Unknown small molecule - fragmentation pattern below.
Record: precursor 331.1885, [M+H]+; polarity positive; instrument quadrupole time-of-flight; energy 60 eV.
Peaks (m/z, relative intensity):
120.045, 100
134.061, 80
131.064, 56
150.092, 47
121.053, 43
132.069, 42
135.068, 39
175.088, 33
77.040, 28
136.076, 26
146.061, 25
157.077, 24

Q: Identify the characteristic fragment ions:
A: 77.040 = phenyl
Q: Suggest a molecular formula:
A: C16H22N6O2
Q: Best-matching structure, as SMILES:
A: CCc1nnnn1CC(=O)N1CCN(c2ccccc2OC)CC1
